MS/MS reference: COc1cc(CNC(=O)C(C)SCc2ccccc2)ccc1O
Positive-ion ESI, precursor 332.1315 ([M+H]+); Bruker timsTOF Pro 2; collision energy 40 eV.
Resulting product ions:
strong (>30%): 137.061 [C8H9O2+]
medium (5-30%): 91.055 [C7H7+] 94.042 [C6H6O+] 122.037 [C7H6O2+]
weak (<5%): 167.087
Collision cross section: 259.9
